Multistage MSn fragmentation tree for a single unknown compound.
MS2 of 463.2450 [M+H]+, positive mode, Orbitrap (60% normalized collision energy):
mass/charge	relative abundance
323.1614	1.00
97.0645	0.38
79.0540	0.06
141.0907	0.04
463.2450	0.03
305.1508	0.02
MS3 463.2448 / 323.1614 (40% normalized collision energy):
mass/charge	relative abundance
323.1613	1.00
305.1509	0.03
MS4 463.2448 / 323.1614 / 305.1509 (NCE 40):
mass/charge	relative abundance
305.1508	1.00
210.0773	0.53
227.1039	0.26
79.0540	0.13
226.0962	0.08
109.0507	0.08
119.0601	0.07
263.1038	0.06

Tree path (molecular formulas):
C25H31N6O3+, minus C8H12O2 gives C17H19N6O+, minus H2O gives C17H17N6+
FORMULA	C25H30N6O3
SMILES	Nc1ccc(-c2nc(N3CC4CCC(C3)O4)c3cnn(C4CCC5(CC4)OCCO5)c3n2)cc1
